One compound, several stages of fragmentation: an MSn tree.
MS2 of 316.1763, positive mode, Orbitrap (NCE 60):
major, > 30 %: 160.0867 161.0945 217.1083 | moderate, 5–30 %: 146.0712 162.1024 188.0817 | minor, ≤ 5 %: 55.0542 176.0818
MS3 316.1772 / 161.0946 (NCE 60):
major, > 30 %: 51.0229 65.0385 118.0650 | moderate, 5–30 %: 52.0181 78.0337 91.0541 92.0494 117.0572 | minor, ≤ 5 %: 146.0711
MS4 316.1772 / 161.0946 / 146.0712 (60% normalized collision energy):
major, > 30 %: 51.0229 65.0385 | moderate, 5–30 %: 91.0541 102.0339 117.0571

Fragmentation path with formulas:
C16H22N5O2+, minus C7H11N2O2 gives C9H11N3+, minus CH3 gives C8H8N3+
Adduct: [M+H]+
Formula: C16H21N5O2
Smiles: n1c(C)cc(C(=O)N2CC(=O)NCC2(C)C)c2c(C)nn(C)c12
